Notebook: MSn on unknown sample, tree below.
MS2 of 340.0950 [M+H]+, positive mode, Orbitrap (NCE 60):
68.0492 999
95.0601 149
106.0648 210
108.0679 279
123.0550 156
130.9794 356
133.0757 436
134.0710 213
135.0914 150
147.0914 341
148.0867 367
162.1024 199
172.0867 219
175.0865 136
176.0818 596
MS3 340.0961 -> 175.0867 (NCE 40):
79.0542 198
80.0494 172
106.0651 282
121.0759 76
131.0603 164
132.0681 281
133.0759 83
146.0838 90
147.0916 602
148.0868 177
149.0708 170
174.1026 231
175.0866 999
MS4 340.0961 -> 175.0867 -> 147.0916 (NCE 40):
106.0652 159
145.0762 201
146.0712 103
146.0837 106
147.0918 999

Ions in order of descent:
C14H18N3O5S+ -(C4H7NO4S)-> C10H11N2O+ -(CO)-> C9H11N2+
- Candidate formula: C14H17N3O5S
- Give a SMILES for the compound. C1C(c2nn(C)cc2C(=O)O)CCCN1S(=O)(=O)c1ccoc1
